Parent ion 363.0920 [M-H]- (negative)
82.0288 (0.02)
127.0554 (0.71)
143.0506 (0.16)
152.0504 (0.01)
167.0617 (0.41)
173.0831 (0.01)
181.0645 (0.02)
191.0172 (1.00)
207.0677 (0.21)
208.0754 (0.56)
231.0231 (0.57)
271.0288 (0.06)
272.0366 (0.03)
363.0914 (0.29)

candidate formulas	C19H16N4O2S (-0.3 ppm), C17H10F2N8 (-1.0 ppm), C17H18FN2O4P (+1.2 ppm), C13H16ClF3N6O (-9.2 ppm); 129 CHNOPSFCl formulas within 10 ppm
formula	C19H16N4O2S
fragments	271.0288 C12H7N4O2S-, 191.0172 C10H7O2S-, 127.0554 C10H7-
neutral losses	C7H8 (toluene) to 271.0288
smiles	O=S(=O)(Nc1nncn1Cc1ccccc1)c1ccc2ccccc2c1
instrument	Bruker timsTOF Pro 2
collision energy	40 eV
ccs	189.0
